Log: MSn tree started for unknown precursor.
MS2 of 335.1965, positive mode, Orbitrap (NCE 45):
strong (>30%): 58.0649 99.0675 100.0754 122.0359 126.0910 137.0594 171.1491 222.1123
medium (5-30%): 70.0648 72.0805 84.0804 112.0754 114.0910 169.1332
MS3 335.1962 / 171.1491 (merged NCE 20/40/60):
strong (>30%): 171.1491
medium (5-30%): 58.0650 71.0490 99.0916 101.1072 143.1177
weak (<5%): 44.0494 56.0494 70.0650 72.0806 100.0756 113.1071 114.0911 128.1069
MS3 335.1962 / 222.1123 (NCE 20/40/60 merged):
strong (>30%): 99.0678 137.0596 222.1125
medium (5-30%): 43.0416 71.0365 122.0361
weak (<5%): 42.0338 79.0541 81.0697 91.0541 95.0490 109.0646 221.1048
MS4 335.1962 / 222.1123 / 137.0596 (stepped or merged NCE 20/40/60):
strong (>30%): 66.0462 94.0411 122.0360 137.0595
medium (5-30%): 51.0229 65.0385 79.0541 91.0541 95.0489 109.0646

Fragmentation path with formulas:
C18H27N2O4+, minus C9H8O3 gives C9H19N2O+
C18H27N2O4+, minus C6H11NO gives C12H16NO3+, minus C4H7NO gives C8H9O2+
ADDUCT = [M+H]+
FORMULA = C18H26N2O4
SMILES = COc1ccccc1OCC(=O)N1CCCN(C2CCOC2)CC1
